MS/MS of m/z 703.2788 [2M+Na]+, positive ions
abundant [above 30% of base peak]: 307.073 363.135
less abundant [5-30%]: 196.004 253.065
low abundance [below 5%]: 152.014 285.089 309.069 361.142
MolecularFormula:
C16H24N2O4S
Main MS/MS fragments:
363.135 C16H24N2NaO4S+; 307.073 C12H16N2NaO4S+
Structure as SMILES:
COCc1ncsc1C(=O)N1CCCCC1C(=O)OC(C)(C)C
Instrument:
Bruker timsTOF Pro 2
CE:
40 eV
CCS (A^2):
250.1
